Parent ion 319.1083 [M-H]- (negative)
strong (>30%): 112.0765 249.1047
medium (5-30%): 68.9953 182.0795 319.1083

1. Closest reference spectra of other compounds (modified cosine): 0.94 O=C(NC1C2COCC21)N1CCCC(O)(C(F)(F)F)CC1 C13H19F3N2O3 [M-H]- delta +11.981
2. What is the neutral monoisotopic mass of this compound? 320.1148
3. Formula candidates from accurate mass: C13H17N6O2P (+1.6 ppm), C10H18FN6O3P (-2.0 ppm), C14H16F4N2O2 (+2.5 ppm), C8H21FN4O6S (-3.1 ppm); 28 CHNOPSFCl formulas within 5 ppm
4. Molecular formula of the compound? C14H16F4N2O2
5. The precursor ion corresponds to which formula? C14H15F4N2O2-
6. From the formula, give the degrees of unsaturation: 6
7. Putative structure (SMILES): O=C(Nc1cccc(F)c1)N1CCC(C(O)C(F)(F)F)CC1
8. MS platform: Orbitrap ID-X
9. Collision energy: NCE 20
